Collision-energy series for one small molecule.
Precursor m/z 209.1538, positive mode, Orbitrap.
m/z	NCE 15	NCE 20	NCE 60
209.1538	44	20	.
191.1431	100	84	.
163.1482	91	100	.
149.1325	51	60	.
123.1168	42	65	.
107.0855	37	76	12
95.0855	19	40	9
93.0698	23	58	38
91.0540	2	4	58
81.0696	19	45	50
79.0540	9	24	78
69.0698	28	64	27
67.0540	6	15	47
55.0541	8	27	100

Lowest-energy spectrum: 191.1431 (C13H19O+) on top. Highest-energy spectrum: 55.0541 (C4H7+) on top.
Adduct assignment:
[M+H-H2O]+
Anyone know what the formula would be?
C13H22O3
Compound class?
Organoheterocyclic compounds > Dihydrofurans > Furanones
Common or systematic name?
(2S)-2-(6-hydroxy-6-methyloctyl)-2H-furan-5-one
Molecular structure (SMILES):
CCC(C)(O)CCCCCC1C=CC(=O)O1
Which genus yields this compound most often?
Streptomyces
